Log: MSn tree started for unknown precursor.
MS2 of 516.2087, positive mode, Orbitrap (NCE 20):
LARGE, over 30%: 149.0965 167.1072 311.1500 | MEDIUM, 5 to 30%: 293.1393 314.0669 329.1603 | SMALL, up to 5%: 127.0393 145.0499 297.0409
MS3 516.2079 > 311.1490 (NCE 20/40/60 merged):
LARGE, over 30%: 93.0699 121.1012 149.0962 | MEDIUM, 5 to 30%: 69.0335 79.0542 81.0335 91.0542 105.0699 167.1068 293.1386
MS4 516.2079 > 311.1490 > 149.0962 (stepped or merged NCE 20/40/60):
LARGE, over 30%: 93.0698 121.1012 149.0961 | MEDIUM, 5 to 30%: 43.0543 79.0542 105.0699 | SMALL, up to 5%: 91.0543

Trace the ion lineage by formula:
C23H34NO12+ -(C7H11NO6)-> C16H23O6+ -(C6H10O5)-> C10H13O+
{"adduct": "[M+NH4]+", "formula": "C23H30O12", "np_class": "Shikimates and Phenylpropanoids; Phenolic acids (C6-C1); Gallotannins", "smiles": "CC(C)(O)C1CC=C(C(=O)OCC2OC(Oc3c(O)cc(C(=O)O)cc3O)C(O)C(O)C2O)CC1", "reported_from": "Eucalyptus globulus"}
